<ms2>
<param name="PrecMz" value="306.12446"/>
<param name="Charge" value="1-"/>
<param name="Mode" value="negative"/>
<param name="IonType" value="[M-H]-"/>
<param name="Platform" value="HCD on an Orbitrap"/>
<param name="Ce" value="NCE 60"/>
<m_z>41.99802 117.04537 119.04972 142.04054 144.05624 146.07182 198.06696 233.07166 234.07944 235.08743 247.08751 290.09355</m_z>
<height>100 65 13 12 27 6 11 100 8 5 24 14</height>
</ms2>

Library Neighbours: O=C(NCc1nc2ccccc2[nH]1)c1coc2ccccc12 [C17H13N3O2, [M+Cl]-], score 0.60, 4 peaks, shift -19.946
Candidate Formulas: C15H21ClF3N (+0.9 ppm), C18H17N3O2 (-1.1 ppm), C10H19ClFN7O (-2.0 ppm), C15H18FN3O3 (-4.8 ppm); 16 CHNOPSFCl formulas within 5 ppm
Formula: C18H17N3O2
Fragments: 247.08751 C16H11N2O-, 233.07166 C15H9N2O-, 144.05624 C8H6N3-, 117.04537 C7H5N2-, 41.99802 CNO-
Groups: lactam; methoxy; aniline nitrogen; benzene ring
Smiles: COc1ccc(C2Nc3ccccc3NC3=C2C(=O)NC3)cc1
